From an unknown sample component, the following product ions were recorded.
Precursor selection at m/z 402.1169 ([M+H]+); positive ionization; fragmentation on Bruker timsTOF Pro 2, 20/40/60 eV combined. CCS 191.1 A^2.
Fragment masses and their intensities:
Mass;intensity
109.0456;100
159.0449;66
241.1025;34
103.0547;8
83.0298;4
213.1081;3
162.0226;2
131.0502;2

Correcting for [M+H]+, the parent compound comes out at 402.1169 - 1.0073 = 401.1096 Da.
Of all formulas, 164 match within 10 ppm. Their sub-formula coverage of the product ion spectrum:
C21H20FNO4S -0.2 ppm, 100%
C13H16FN7O7 +0.2 ppm, 100%
C15H19F4NO7 -0.4 ppm, 100%
C19H14F3N5O2 -0.8 ppm, 100%
C14H15ClF3N9 +1.3 ppm, 100%
Peak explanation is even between C21H20FNO4S and C13H16FN7O7. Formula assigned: C21H20FNO4S (-0.2 ppm, RDBE 12).
Fragment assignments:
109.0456 C7H6F+, loss of C14H15NO4S; fluorobenzyl
103.0547 C8H7+, loss of C13H14FNO4S
All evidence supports C21H20FNO4S with the connectivity Cc1c(C(=O)N(Cc2ccccc2F)C2CCS(=O)(=O)C2)oc2ccccc12.
